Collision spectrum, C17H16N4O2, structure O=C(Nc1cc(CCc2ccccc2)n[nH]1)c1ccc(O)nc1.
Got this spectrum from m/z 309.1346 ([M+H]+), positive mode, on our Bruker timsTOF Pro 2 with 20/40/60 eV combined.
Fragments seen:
97.0642	14
105.0704	10
122.0242	34
188.1188	32
200.0701	25
291.1248	51
309.1347	100
Collision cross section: 177.5
